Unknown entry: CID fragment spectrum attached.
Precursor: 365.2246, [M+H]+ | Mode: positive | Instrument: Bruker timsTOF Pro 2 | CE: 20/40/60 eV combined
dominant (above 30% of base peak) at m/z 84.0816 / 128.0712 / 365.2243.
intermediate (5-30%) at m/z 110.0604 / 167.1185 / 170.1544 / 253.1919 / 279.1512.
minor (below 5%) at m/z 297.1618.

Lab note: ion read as [M+H]+, so M = 365.2246 - 1.0073 = 364.2173 Da.
Of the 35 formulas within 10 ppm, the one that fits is C20H29FN2O3 (+3.0 ppm, RDBE 7).
With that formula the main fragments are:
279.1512 C15H20FN2O2+, loss of C5H10O
170.1544 C10H20NO+, loss of C10H10FNO2
128.0712 C6H10NO2+, loss of C14H20FNO
110.0604 C6H8NO+, loss of C14H22FNO2
84.0816 C5H10N+, loss of C15H20FNO3; tetrahydropyridinium (piperidine type)
Output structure CC(CNC(=O)N1CCC(OC2CCCC2)CC1)Oc1ccc(F)cc1, formula C20H29FN2O3.
Configuration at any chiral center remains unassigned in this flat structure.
